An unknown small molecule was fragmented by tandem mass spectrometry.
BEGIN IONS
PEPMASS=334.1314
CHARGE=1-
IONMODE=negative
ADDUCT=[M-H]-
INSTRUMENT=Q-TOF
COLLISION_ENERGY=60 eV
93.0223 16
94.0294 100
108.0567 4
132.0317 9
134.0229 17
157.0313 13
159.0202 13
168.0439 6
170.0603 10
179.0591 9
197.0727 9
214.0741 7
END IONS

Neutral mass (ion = [M-H]-): 334.1314 + 1.0073 = 335.1387 Da.
A 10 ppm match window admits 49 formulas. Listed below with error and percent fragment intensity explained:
C18H17N5O2 +1.3 ppm, 100%
C15H18FN5O3 -2.1 ppm, 100%
C16H22N3O3P -3.6 ppm, 100%
Tie-break: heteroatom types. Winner C18H17N5O2 (+1.3 ppm, RDBE 13); runner-up C15H18FN5O3 needs more element kinds.
Peak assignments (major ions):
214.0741 C10H8N5O-, loss of C8H8O
197.0727 C12H9N2O-, loss of C6H7N3O
170.0603 C11H8NO-, loss of C7H8N4O
168.0439 C11H6NO-, loss of C7H10N4O
134.0229 C7H4NO2-, loss of C11H12N4
108.0567 C5H6N3-, loss of C13H10N2O2
94.0294 C5H4NO-, loss of C13H12N4O
93.0223 C3HN4-, loss of C15H15NO2
Which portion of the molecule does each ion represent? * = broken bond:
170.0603 *c1cccnc1Oc1ccccc1
168.0439 *c1cccnc1Oc1ccccc1
108.0567 *c1nnc2n1CCC2
94.0294 *Oc1ncccc1*
These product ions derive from O=C(NCc1nnc2n1CCC2)c1cccnc1Oc1ccccc1, molecular formula C18H17N5O2.
